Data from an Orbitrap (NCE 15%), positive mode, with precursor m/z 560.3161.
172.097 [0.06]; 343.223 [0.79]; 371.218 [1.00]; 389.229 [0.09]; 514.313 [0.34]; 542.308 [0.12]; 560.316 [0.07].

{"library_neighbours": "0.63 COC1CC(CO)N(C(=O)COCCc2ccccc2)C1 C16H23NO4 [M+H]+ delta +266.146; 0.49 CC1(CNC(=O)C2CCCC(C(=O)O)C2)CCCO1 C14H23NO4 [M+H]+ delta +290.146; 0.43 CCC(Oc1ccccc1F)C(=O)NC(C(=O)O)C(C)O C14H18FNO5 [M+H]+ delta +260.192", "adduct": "[M+H]+", "formula": "C26H45N3O10", "fragments": "514.313 C25H44N3O8+; 371.218 C18H31N2O6+; 343.223 C17H31N2O5+", "class": "Organic acids and derivatives > Peptidomimetics > Depsipeptides", "smiles": "CC(O)C(=O)NC(C(=O)OC(C(=O)NC(C(=O)OC(C)C(=O)NC(C(=O)O)C(C)C)C(C)C)C(C)C)C(C)C"}
